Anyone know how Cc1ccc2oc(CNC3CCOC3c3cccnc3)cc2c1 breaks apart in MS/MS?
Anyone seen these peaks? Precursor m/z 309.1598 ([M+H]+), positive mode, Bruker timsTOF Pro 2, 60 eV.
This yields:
80.050 Th / 13
91.054 Th / 27
92.051 Th / 9
93.058 Th / 17
103.054 Th / 2
108.045 Th / 9
110.060 Th / 40
115.054 Th / 35
117.070 Th / 3
118.066 Th / 5
119.050 Th / 3
144.057 Th / 3
145.065 Th / 100
159.045 Th / 2
